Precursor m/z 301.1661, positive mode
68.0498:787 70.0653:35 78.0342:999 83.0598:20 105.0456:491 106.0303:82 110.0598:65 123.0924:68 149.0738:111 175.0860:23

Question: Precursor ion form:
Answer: [M+H]+
Question: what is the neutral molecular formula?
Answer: C16H20N4O2
Question: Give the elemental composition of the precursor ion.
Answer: C16H21N4O2+
Question: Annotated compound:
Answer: 1-[(3,5-dimethyl-1,2-oxazol-4-yl)methyl]-4-(pyridine-2-carbonyl)piperazine
Question: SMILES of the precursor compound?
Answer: Cc1noc(C)c1CN1CCN(C(=O)c2ccccn2)CC1
Question: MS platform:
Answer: Bruker timsTOF Pro 2
Question: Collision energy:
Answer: 60 eV
Question: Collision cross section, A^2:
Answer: 169.0
